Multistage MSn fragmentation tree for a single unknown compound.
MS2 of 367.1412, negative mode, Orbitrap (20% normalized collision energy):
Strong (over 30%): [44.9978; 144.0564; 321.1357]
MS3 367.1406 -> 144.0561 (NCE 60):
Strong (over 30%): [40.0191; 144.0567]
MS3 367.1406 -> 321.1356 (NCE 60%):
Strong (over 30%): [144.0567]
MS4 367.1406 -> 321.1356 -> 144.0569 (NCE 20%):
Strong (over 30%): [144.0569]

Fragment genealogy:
C19H19N4O4- -(C11H13NO4)-> C8H6N3-
C19H19N4O4- -(CH2O2)-> C18H17N4O2- -(C10H11NO2)-> C8H6N3-
- How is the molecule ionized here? [M+HCOO]-
- Molecular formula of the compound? C18H18N4O2
- Translate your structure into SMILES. COc1ccc(C(=O)NCCn2ccnc2-c2cccnc2)cc1
